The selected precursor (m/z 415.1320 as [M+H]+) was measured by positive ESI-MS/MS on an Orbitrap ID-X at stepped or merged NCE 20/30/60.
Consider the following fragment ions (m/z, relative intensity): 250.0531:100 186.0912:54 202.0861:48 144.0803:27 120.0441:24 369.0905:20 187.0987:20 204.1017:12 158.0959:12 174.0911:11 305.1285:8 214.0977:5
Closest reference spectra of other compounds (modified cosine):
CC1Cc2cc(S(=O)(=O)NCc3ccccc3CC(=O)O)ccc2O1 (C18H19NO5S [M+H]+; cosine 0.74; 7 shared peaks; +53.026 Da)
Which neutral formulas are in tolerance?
C19H24F2N2O2S2 (0.0 ppm), C21H22N2O5S (-0.5 ppm), C21H20ClFN4O2 (-2.8 ppm), C25H14N6O (+4.4 ppm); 111 CHNOPSFCl formulas within 5 ppm
Molecular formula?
C21H22N2O5S
Functional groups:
ester, lactam, aniline nitrogen, sulfonamide, benzene ring
Elucidated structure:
CCOC(=O)c1ccccc1NS(=O)(=O)c1cc2c3c(c1)CCC(=O)N3CCC2
